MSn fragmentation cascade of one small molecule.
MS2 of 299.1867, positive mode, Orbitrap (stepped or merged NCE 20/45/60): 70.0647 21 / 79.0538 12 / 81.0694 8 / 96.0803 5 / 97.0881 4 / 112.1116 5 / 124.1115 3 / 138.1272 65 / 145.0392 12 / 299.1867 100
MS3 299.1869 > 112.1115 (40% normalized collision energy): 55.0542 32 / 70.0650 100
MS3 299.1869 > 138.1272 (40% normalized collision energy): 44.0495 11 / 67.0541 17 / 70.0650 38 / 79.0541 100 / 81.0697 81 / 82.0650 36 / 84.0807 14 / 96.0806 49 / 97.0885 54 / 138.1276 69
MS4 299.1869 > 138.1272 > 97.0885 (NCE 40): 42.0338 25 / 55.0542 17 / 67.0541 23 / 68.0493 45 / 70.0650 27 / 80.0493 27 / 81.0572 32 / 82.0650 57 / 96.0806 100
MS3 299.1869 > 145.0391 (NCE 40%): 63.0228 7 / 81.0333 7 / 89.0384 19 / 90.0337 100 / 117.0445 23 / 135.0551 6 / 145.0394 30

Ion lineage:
C17H23N4O+ -(C10H9N3O)-> C7H14N+
C17H23N4O+ -(C8H7N3O)-> C9H16N+ -(C3H5)-> C6H11N+
C17H23N4O+ -(C9H18N2)-> C8H5N2O+
Question: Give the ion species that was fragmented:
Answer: [M+H]+
Question: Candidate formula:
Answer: C17H22N4O
Question: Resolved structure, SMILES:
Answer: n1[nH]c2ccccc2c1C(=O)NC1CC2CCCC(C1)N2C
